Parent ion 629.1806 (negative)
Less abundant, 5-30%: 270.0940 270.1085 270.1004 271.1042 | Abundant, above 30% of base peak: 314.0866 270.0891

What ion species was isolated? [2M-H]-. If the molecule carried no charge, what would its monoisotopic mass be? 315.0929. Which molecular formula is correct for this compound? C17H17NO3S. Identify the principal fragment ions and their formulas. 314.0866 C17H16NO3S-. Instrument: Bruker timsTOF Pro 2. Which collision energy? 20 eV. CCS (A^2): 256.9.
